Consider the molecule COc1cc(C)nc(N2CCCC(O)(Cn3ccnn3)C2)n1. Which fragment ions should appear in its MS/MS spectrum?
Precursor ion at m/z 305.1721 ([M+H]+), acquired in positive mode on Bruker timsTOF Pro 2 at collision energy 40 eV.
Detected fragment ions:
83.0246 7
84.0449 18
97.0653 7 C6H9O+
123.0556 54 C6H7N2O+
135.0920 18 C8H11N2+
140.0821 28 C6H10N3O+
152.0821 32 C7H10N3O+
164.0825 7 C8H10N3O+
166.0975 16 C8H12N3O+
175.0754 14
178.0978 37 C9H12N3O+
188.0826 7 C10H10N3O+
190.0977 17 C10H12N3O+
202.0979 22 C11H12N3O+
203.1052 19 C9H11N6+
204.1126 9 C11H14N3O+
206.1292 16 C11H16N3O+
218.1290 100 C12H16N3O+
CCS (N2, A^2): 164.7
